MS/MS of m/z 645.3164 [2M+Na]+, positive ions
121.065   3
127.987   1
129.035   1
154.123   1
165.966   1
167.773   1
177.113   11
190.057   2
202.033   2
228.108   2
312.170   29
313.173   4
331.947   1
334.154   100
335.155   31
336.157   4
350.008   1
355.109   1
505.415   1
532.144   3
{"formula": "C18H21N3O2", "precursor_ion": "C36H42N6NaO4+", "fragments": "121.065 C8H9O+", "smiles": "O=C(Cc1cnn(-c2ccccc2)c1)N1CCOC2CCCC21", "name": "1-{octahydrocyclopenta[b][1,4]oxazin-4-yl}-2-(1-phenyl-1H-pyrazol-4-yl)ethan-1-one", "instrument": "Bruker timsTOF Pro 2", "collision_energy": "60 eV", "ccs": "247.6"}
